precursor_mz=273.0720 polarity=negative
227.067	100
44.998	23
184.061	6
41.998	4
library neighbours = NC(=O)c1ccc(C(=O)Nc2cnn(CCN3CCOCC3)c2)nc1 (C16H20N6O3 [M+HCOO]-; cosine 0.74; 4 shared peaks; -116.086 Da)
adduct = [M+HCOO]-
formula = C9H12N2O5
precursor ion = C10H13N2O7-
fragments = 227.067 C9H11N2O5-, 184.061 C8H10NO4-, 41.998 CNO-
groups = alcohol; pyrimidine
name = 2'-DEOXYURIDINE
smiles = O=c1ccn(C2CC(O)C(CO)O2)c(=O)[nH]1
reported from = Homo sapiens, Escherichia coli
instrument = Orbitrap ID-X
collision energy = 15% (normalized)
